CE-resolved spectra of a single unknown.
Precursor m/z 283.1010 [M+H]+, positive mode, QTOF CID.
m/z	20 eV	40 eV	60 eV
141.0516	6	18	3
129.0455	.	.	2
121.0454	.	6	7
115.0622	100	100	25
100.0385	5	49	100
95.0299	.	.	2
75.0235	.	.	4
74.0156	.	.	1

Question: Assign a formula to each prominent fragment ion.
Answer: 141.0516 C8H7F2+, 115.0622 C3H7N4O+
Question: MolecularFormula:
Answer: C12H12F2N4O2
Question: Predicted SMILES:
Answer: COc1nc(NC(=O)C(C)c2c(F)cccc2F)n[nH]1
